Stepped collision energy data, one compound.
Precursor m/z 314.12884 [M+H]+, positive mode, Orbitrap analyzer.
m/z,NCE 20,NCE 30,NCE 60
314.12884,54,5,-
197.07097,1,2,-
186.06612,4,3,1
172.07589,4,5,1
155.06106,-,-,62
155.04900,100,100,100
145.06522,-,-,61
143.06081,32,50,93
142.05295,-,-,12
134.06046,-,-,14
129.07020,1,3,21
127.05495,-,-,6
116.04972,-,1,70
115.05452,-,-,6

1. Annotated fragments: 155.04900 C11H7O+, 143.06081 C9H7N2+, 142.05295 C9H6N2+, 129.07020 C10H9+, 116.04972 C8H6N+
2. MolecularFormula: C20H15N3O
3. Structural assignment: O=C(NN=Cc1c[nH]c2ccccc12)c1cccc2ccccc12
4. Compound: N'-(1H-indol-3-ylmethylene)-1-naphthohydrazide
